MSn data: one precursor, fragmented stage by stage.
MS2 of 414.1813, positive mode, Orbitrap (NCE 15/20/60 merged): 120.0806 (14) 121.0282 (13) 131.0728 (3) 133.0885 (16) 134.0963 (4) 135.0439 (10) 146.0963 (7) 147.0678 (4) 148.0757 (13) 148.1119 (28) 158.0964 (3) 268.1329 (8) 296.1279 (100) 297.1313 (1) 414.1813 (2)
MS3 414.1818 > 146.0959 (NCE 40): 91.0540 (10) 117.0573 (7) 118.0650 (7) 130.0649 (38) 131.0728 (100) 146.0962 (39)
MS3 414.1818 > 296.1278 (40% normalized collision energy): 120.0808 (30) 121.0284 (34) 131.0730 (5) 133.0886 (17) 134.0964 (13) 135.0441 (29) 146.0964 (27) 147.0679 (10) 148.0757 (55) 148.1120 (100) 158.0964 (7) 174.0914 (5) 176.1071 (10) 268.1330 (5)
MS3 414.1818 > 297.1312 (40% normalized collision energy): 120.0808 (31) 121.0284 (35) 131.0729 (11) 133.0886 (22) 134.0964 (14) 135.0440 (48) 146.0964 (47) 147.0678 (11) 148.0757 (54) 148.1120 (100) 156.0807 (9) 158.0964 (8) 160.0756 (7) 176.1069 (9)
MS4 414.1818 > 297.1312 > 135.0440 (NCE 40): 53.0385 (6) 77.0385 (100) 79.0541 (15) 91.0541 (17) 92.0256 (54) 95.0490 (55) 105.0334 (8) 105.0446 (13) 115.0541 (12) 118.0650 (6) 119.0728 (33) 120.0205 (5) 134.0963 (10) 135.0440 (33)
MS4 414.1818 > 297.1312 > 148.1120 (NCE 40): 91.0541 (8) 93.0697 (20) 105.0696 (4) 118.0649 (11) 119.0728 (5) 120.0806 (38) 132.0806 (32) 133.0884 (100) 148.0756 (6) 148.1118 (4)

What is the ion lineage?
C25H24N3O3+ -(C15H12N2O3)-> C10H12N+
C25H24N3O3+ -(C7H6N2)-> C18H18NO3+
- Name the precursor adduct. [M+H]+
- So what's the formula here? C25H23N3O3
- Compound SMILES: c1cccc(OCC(=O)Nc2c(C)cccc2CC)c1C(=O)Nc1ccc(C#N)cc1
